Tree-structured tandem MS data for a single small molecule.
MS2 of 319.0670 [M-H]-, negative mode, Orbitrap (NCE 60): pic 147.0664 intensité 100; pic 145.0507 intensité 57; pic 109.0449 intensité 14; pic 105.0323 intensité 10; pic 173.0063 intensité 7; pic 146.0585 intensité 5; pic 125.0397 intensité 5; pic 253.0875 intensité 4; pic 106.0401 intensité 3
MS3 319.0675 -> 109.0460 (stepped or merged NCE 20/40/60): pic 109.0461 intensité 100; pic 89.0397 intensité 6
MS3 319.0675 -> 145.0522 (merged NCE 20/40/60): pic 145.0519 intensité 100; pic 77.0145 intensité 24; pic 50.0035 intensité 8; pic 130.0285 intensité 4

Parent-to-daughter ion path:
C14H12FN4O2S- -(C7H6N4O2S)-> C7H6F-
C14H12FN4O2S- -(C7H7FO2S)-> C7H5N4-
formula	C14H13FN4O2S
smiles	Cc1nc2c(NS(=O)(=O)c3ccc(F)c(C)c3)cccn2n1
name	4-FLUORO-3-METHYL-N-{2-METHYL-[1,2,4]TRIAZOLO[1,5-A]PYRIDIN-8-YL}BENZENE-1-SULFONAMIDE
